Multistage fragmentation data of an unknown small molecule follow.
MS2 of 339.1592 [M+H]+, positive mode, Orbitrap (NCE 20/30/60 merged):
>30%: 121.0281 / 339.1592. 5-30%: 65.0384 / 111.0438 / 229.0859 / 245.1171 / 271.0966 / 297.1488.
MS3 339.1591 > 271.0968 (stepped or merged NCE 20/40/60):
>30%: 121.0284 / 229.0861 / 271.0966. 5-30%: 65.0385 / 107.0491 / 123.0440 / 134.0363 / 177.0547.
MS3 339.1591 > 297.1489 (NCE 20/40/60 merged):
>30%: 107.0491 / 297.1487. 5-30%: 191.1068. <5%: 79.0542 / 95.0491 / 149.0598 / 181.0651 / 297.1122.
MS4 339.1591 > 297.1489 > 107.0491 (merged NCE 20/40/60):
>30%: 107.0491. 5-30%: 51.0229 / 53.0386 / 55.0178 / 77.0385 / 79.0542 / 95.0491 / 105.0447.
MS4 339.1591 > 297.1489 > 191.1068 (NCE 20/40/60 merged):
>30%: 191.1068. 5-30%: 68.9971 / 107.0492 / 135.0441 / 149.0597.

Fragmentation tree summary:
C21H23O4+ -(C5H8)-> C16H15O4+
C21H23O4+ -(C2H2O)-> C19H21O3+ -(C12H14O2)-> C7H7O+
C21H23O4+ -(C2H2O)-> C19H21O3+ -(C7H6O)-> C12H15O2+
1. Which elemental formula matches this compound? C21H22O4
2. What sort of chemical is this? Phenylpropanoids and polyketides > Linear 1,3-diarylpropanoids > Chalcones and dihydrochalcones
3. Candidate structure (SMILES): Oc1cc(O)c(C=CC(=O)c2ccc(OC)cc2)cc1C(C)(C)C=C
